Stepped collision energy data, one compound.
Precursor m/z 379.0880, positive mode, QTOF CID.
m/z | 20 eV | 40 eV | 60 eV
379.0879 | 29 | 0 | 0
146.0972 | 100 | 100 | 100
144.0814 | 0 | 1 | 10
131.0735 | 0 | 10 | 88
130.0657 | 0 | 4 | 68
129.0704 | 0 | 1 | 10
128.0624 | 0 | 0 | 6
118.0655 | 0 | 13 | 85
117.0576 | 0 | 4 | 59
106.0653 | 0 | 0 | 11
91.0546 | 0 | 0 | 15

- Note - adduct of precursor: [M+H]+
- Which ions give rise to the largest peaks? 146.0972 C10H12N+, 131.0735 C9H9N+, 130.0657 C9H8N+, 118.0655 C8H8N+, 117.0576 C8H7N+, 106.0653 C7H8N+, 91.0546 C7H7+
- What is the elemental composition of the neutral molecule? C18H19ClN2O3S
- Elucidated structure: CC1Cc2ccccc2N1CC(=O)Nc1cc(S(C)(=O)=O)ccc1Cl
- Molecule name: N-(2-chloro-5-methanesulfonylphenyl)-2-(2-methyl-2,3-dihydro-1H-indol-1-yl)acetamide
